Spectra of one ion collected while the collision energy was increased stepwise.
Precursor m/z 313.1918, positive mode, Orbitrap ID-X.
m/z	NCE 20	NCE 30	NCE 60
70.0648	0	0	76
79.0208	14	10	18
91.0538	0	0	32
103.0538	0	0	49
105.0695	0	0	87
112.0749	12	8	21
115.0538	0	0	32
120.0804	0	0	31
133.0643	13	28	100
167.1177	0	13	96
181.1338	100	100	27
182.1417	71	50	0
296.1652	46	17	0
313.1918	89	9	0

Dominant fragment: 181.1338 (C10H17N2O+) at low energy, 133.0643 (C9H9O+) at high energy.
- Which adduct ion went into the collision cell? [M+H-H2O]+
- Chemical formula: C19H26N2O3
- Structure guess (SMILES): CC1(C)C2OCCCC2C1(N)C(=O)NC1c2ccccc2CC1O
